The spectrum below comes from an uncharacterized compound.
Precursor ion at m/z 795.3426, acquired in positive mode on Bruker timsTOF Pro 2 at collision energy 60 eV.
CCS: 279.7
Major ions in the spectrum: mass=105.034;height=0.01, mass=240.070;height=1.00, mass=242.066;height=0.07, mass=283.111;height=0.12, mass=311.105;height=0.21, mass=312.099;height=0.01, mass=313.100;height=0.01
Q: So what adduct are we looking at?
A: [2M+H]+
Q: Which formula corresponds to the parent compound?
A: C18H27N3O5S
Q: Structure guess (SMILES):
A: CCN(CC)S(=O)(=O)c1ccc(C(=O)N(C)CC(=O)N2CCOCC2)cc1
